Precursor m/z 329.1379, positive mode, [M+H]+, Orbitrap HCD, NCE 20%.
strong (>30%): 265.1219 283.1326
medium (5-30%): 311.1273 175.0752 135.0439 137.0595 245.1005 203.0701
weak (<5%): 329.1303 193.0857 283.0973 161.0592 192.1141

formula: C19H20O5
smiles: COc1ccc(C(=O)C(CCC(=O)O)c2ccc(OC)cc2)cc1
